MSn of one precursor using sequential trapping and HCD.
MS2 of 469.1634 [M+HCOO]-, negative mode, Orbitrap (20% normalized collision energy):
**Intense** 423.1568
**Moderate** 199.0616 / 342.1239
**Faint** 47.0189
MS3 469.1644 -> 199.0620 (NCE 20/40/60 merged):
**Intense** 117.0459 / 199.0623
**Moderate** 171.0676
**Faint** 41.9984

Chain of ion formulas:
C25H21N6O4- -(C15H14N2O3)-> C10H7N4O-
FORMULA: C24H20N6O2
SMILES: Cc1ccc(-c2cc(C(=O)NCc3nncn3-c3ccccc3)c3c(C)noc3n2)cc1
